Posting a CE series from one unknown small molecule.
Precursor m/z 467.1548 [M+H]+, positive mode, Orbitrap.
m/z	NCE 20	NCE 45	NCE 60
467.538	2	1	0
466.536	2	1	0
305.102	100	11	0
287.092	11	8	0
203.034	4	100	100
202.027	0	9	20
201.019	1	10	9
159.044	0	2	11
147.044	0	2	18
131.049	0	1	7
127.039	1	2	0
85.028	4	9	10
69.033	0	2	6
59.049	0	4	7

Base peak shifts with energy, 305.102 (C16H17O6+) first, then 203.034 (C11H7O4+) at the top of the ramp.
Anyone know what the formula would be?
C22H26O11
SMILES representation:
CC(C)(OC1OC(CO)C(O)C(O)C1O)C(O)COc1c2ccoc2cc2oc(=O)ccc12
Found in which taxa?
Prangos pabularia
